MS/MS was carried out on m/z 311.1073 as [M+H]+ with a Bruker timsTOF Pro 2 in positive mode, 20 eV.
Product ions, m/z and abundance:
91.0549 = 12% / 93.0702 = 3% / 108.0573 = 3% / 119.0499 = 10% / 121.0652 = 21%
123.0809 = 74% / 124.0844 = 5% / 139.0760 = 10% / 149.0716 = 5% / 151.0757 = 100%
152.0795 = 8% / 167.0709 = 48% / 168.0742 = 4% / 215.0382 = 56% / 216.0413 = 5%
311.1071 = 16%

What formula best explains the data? C14H18N2O4S
Annotated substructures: methoxy, benzene ring, pyrazole
What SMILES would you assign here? S(=O)(=O)(c1cc(OC)c(C)cc1OC)n1nc(C)cc1C
